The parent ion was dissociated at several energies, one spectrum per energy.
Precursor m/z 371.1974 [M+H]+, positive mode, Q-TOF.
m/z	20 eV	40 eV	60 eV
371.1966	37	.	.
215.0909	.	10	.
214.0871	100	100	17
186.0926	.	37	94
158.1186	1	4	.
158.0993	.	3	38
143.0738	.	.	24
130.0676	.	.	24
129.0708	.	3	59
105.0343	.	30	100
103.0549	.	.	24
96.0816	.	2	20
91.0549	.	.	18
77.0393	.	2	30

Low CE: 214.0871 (C13H12NO2+) most intense. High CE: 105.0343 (C7H5O+) most intense.
{"fragments": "214.0871 C13H12NO2+, 186.0926 C12H12NO+, 158.0993 C11H12N+, 143.0738 C10H9N+, 130.0676 C9H8N+, 105.0343 C7H5O+, 103.0549 C8H7+, 96.0816 C6H10N+", "formula": "C21H26N2O4", "smiles": "O=C(O)CCC1CCCN(C(=O)CCCc2ncc(-c3ccccc3)o2)C1"}
